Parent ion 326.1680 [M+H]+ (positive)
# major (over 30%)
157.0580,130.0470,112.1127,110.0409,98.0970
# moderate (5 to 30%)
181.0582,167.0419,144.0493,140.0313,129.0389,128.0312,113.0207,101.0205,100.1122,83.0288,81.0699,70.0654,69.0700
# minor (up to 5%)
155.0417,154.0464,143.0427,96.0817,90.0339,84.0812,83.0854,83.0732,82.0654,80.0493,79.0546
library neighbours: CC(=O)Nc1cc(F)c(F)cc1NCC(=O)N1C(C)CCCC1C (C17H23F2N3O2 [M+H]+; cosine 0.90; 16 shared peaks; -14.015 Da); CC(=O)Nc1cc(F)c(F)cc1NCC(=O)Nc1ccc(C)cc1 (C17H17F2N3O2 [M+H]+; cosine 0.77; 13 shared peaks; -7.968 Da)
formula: C16H21F2N3O2
precursor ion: C16H22F2N3O2+
fragments: 181.0582 C9H7F2N2+; 167.0419 C8H5F2N2+; 157.0580 C7H7F2N2+; 130.0470 C6H6F2N+; 128.0312 C6H4F2N+; 112.1127 C7H14N+; 100.1122 C6H14N+; 98.0970 C6H12N+
name: N-(4,5-difluoro-2-{[2-(3-methylpiperidin-1-yl)-2-oxoethyl]amino}phenyl)acetamide
smiles: CC1CCCN(C(=O)CNc2cc(F)c(F)cc2NC(C)=O)C1
instrument: Bruker timsTOF Pro 2
collision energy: 60 eV
ccs: 176.4
